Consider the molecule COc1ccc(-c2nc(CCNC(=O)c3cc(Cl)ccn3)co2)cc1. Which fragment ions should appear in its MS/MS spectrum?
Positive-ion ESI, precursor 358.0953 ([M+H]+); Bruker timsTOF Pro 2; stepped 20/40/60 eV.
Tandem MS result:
202.087 (100, C12H12NO2+), 134.061 (55, C8H8NO+), 358.096 (27, C18H17ClN3O3+), 174.092 (15, C11H12NO+), 135.054 (10, C7H7N2O+), 111.995 (6, C5H3ClN+), 69.034 (6), 119.037 (3), 121.065 (3), 139.990 (2, C6H3ClNO+)
Ion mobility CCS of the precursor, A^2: 183.3
